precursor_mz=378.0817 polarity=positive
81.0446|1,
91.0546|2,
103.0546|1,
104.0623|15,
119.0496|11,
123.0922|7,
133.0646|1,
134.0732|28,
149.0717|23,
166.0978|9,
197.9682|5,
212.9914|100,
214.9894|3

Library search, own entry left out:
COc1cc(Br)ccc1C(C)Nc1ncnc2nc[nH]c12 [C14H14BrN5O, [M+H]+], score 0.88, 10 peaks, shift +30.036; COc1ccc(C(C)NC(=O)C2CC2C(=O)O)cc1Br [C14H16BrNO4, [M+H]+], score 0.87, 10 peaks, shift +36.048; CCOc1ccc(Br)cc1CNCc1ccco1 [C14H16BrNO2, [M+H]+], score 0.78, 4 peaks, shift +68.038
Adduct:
[M+H]+
Elemental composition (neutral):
C17H20BrN3O2
Motif-indicating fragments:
91.0546 = benzyl/tropylium
Compound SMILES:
COc1cc(Br)ccc1C(C)NC(=O)c1cnn2c1CCCC2
Which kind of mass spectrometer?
Bruker timsTOF Pro 2
Collision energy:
40 eV
Collision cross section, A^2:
186.8
